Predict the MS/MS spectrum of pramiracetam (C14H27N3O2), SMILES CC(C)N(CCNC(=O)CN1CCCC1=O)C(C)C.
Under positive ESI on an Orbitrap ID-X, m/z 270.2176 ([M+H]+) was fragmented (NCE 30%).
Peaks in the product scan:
tall (over 30%): 169.097
medium (5 to 30%): 98.060, 102.128, 128.143, 228.171, 270.219
short (up to 5%): 126.055
